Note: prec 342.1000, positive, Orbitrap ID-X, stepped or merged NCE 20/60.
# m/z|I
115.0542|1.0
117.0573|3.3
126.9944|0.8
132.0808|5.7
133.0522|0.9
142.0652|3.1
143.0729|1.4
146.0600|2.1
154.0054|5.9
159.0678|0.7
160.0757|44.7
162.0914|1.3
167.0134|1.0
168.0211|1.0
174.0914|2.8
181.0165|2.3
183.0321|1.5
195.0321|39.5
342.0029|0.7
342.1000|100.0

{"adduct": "[M+H]+", "formula": "C18H16ClN3O2", "name": "11-(6-chloro-1,3-benzoxazol-2-yl)-7,11-diazatricyclo[7.3.1.0^{2,7}]trideca-2,4-dien-6-one", "smiles": "O=c1cccc2n1CC1CC2CN(c2nc3ccc(Cl)cc3o2)C1"}
